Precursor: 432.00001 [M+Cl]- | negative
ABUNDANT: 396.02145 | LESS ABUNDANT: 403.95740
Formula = C16H10ClF6NO2
Rdbe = 9
Groups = amide, alcohol, benzene ring, trifluoromethyl, aryl chloride
Smiles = O=C(Nc1ccc(C(O)(C(F)(F)F)C(F)(F)F)cc1)c1ccccc1Cl
Instrument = Orbitrap ID-X
Collision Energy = 20% (normalized)
